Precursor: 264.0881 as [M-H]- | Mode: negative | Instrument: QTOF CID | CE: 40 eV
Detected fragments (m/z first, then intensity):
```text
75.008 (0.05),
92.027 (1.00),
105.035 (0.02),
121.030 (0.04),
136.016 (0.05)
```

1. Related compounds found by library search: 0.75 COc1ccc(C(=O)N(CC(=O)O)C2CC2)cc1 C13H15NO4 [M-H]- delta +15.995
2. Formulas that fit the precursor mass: C13H15NO5 (+1.3 ppm), C8H16ClF4N3 (-5.7 ppm), C11H12FN5O2 (-8.0 ppm); 15 CHNOPSFCl formulas within 10 ppm
3. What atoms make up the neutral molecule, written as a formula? C13H15NO5
4. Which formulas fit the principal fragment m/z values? 136.016 C7H4O3-; 121.030 C7H5O2-; 92.027 C6H4O-
5. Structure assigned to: 2-(morpholin-4-yl)-2-oxoethyl 4-hydroxybenzoate
6. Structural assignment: O=C(OCC(=O)N1CCOCC1)c1ccc(O)cc1
